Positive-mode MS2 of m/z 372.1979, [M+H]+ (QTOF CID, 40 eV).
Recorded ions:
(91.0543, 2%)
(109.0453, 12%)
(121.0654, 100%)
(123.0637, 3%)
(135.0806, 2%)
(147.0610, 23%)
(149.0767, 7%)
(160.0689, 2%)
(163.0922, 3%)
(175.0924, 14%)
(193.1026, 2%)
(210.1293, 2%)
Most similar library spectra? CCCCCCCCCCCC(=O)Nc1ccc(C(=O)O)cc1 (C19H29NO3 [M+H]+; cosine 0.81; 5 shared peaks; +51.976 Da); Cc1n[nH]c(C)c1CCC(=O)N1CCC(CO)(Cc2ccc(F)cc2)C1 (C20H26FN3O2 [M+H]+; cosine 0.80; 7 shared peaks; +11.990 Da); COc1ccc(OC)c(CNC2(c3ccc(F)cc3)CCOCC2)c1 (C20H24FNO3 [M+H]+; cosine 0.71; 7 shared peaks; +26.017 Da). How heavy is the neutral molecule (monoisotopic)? 371.1897. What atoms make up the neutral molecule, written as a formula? C22H26FNO3. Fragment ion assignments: 175.0924 C12H12F+; 147.0610 C10H8F+; 109.0453 C7H6F+. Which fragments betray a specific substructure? 109.0453 = fluorobenzyl. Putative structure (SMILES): COc1ccc(CCC(=O)NCC2(c3cccc(F)c3)CCOCC2)cc1.
